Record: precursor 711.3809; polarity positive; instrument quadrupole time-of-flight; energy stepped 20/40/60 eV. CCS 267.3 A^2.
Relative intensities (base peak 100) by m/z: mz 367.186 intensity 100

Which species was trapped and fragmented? [2M+Na]+. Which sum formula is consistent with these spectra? C17H24N6O2.
